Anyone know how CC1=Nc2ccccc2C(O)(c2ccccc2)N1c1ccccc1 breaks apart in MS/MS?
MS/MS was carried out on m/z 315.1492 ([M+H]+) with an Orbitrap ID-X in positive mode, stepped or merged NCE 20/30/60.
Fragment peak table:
mz: [53.0385, 77.0385, 95.0489, 105.0445, 118.0648, 152.0618, 153.0697, 181.0645, 204.0809, 222.0913, 315.1485]
ab: [2, 5, 19, 10, 85, 11, 24, 3, 2, 100, 18]
assignment: [null, "C6H5+", null, null, "C8H8N+", "C12H8+", "C12H9+", "C13H9O+", "C15H10N+", "C15H12NO+", "C21H19N2O+"]
